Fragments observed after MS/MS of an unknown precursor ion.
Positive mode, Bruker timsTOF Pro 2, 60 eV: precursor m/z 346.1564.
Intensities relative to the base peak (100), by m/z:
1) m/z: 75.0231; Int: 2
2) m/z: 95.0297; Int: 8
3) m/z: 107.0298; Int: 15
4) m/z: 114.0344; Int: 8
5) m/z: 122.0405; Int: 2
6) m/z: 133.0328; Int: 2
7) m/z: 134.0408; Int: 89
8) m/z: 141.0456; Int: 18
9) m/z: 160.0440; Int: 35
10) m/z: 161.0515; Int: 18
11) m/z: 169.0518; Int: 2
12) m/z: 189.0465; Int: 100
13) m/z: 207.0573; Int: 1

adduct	[M+H]+
formula	C18H20FN3O3
smiles	O=C(O)CC1CCCN(C(=O)c2ccn(-c3ccc(F)cc3)n2)CC1
